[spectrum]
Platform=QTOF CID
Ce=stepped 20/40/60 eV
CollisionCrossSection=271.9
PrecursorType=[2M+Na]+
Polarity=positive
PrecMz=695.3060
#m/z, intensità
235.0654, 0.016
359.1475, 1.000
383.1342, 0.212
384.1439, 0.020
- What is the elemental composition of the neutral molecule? C19H20N4O2
- Peak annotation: 359.1475 C19H20N4NaO2+
